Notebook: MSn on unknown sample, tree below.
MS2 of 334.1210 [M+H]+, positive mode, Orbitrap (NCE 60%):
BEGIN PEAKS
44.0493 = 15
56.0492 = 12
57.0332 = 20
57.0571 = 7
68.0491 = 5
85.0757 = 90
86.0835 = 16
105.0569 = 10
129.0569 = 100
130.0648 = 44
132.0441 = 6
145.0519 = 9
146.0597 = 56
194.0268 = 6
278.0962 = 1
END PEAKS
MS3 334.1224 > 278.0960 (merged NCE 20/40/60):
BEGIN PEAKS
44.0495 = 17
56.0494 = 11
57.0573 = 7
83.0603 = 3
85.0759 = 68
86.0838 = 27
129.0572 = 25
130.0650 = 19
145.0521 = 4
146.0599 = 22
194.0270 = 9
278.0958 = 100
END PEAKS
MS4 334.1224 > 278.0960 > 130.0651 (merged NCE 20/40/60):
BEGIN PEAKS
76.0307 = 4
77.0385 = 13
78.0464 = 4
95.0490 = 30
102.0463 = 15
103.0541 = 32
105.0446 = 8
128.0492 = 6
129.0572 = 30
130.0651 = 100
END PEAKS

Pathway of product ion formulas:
C16H20N3O3S+ -(C3H4O)-> C13H16N3O2S+ -(C4H8N2O2S)-> C9H8N+
1. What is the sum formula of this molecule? C16H19N3O3S
2. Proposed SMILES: c1nccc2c(S(=O)(=O)N3CCN(C(=O)CC)CC3)cccc12
